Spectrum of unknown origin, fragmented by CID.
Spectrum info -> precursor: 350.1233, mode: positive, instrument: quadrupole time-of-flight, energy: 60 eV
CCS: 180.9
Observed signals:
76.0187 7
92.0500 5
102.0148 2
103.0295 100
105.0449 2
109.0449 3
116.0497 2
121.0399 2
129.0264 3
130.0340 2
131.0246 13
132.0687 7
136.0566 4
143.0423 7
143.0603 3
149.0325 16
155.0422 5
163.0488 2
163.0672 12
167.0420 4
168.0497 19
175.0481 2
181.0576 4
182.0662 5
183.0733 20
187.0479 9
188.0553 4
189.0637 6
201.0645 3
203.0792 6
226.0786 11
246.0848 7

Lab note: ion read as [M+H]+, so M = 350.1233 - 1.0073 = 349.1160 Da.
Mass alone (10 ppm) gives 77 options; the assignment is C16H14F3N5O, error +2.8 ppm, RDBE 11.
Diagnostic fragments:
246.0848 C10H11F3N3O+, loss of C6H4N2
226.0786 C10H10F2N3O+, loss of C6H5FN2
189.0637 C8H8F3N2+, loss of C8H7N3O
187.0479 C8H6F3N2+, loss of C8H9N3O
183.0733 C9H9F2N2+, loss of C7H6FN3O
149.0325 C5H4F3N2+, loss of C11H11N3O
131.0246 C7H3N2O+, loss of C9H12F3N3
103.0295 C6H3N2+, loss of C10H12F3N3O
76.0187 C5H2N+, loss of C11H13F3N4O
Observed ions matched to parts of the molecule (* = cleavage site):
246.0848 *C(=O)NCC1CCc2nc(C(F)(F)F)cn2C1
189.0637 *C1CCc2nc(C(F)(F)F)cn2C1
187.0479 *C1CCc2nc(C(F)(F)F)cn2C1
131.0246 *C(=O)c1ccc(C#N)cn1
These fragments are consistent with 5-cyano-N-{[2-(trifluoromethyl)-5H,6H,7H,8H-imidazo[1,2-a]pyridin-6-yl]methyl}pyridine-2-carboxamide, C16H14F3N5O (N#Cc1ccc(C(=O)NCC2CCc3nc(C(F)(F)F)cn3C2)nc1).
